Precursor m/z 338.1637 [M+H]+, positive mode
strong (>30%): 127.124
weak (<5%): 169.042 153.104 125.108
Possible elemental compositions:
C14H27NO6S (+1.5 ppm), C17H24ClN3O2 (+2.1 ppm), C16H29Cl2NO2 (-3.3 ppm), C15H20F5N3 (-3.9 ppm), C23H19N3 (-4.4 ppm); 39 CHNOPSFCl formulas within 10 ppm
Elemental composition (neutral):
C17H24ClN3O2
Fragment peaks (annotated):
153.104 C8H13N2O+, 127.124 C7H15N2+
Seeing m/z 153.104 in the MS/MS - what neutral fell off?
C9H12ClNO
SMILES:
COCC(NC(=O)N1CCN2CCCC2C1)c1ccc(Cl)cc1
Instrument:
Bruker timsTOF Pro 2
CE:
20 eV
Collision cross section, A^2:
180.4
